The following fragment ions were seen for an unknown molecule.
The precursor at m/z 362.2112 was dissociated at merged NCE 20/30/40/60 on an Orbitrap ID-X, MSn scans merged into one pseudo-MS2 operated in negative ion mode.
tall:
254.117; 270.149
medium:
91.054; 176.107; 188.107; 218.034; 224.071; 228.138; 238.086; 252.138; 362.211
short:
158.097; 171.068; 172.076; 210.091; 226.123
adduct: [M-H]-
precursor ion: C24H28NO2-
formula: C24H29NO2
smiles: CC1(C)CC(=O)C2=C(C1)NC1=C(C(=O)CC(C)(C)C1)C2Cc1ccccc1
